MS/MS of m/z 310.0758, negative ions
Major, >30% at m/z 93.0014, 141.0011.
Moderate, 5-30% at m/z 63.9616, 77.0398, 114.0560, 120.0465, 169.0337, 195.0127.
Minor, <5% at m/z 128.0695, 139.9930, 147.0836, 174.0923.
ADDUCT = [M-H]-
FORMULA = C14H17NO5S
GROUPS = carboxylic acid; amide; sulfone; benzene ring; pyrrolidine
SMILES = CCS(=O)(=O)c1ccccc1C(=O)N1CCC(C(=O)O)C1
INSTRUMENT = Bruker timsTOF Pro 2
COLLISION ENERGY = 40 eV
CCS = 182.6
